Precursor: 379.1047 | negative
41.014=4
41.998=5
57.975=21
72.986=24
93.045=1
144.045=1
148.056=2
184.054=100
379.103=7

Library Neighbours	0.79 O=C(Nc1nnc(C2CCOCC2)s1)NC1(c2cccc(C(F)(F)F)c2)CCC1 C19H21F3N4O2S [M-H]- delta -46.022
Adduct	[M-H]-
Formula	C17H18F2N4O2S
Rdbe	10
Smiles	O=C(Nc1nnc(C2CCOCC2)s1)NC1CC1c1c(F)cccc1F
Instrument	Orbitrap ID-X
Collision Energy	NCE 20/30/60 merged
